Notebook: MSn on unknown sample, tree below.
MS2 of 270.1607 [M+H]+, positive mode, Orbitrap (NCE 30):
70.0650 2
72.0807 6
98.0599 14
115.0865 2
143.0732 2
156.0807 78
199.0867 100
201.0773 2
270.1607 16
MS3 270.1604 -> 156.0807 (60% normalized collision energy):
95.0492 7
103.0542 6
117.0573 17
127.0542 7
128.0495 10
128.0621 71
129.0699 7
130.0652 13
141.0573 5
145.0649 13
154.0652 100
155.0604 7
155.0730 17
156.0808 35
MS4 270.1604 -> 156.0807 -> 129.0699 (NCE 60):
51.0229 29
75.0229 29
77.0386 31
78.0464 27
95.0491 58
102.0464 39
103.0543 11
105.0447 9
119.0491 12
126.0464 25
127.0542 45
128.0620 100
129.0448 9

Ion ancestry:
C16H20N3O+ -(C5H10N2O)-> C11H10N+ -(CHN)-> C10H9+
From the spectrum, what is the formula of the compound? C16H19N3O. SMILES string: O=C(NCCc1ccc2ncccc2c1)N1CCCC1.
